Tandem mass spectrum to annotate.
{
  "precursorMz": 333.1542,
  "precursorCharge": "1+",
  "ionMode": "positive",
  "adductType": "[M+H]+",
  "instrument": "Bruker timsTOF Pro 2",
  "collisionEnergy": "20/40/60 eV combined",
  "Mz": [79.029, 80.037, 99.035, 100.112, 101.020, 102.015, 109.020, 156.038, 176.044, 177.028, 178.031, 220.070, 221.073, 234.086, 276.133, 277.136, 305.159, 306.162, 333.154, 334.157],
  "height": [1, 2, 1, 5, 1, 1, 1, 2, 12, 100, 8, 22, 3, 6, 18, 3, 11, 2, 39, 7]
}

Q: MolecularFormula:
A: C14H19F3N4O2
Q: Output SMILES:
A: CC(C)CN1CCN(C(=O)c2cc(C(F)(F)F)n(C)n2)CC1=O
